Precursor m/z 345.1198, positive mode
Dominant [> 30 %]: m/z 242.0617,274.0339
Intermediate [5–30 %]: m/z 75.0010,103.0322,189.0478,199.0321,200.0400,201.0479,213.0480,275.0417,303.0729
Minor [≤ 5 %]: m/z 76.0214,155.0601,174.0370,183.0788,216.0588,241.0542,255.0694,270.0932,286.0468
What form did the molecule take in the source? [M+H]+
Molecule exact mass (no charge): 344.1129
Formulas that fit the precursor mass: C16H22ClFN2OS (0.0 ppm), C22H14F2N2 (+0.1 ppm), C17H20N4S2 (-1.2 ppm), C10H22Cl2N6O3 (-1.5 ppm), C17H12N8O (-2.6 ppm); 37 CHNOPSFCl formulas within 5 ppm
Provide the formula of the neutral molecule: C17H20N4S2
Ion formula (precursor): C17H21N4S2+
Which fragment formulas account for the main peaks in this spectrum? 275.0417 C12H11N4S2+; 274.0339 C12H10N4S2+; 242.0617 C12H10N4S+
Proposed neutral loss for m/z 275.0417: C5H10
What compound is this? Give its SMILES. CCn1c(SC(C)C)nnc1-c1cc(-c2ccccc2)sc1N
Instrument: Orbitrap ID-X
Collision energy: NCE 60
